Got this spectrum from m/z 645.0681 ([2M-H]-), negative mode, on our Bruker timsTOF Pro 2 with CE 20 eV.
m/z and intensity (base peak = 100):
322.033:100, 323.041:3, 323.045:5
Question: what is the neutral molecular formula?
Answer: C15H14ClNO3S
